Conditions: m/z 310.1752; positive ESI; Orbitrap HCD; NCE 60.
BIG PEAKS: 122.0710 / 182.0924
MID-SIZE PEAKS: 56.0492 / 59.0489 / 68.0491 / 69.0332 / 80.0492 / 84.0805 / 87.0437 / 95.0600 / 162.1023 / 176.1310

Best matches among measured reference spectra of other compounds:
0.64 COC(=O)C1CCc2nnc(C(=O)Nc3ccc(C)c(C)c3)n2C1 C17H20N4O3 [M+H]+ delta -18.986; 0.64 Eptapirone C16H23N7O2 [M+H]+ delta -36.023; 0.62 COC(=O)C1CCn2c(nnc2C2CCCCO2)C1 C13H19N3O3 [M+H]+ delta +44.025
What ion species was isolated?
[M+H]+
What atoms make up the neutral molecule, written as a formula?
C15H23N3O4
Q: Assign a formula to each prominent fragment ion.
182.0924 C8H12N3O2+, 122.0710 C6H8N3+, 87.0437 C4H7O2+, 69.0332 C4H5O+, 59.0489 C3H7O+
Structure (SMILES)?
COC(=O)C1CCn2c(nnc2C2(OC(C)C)CCOC2)C1
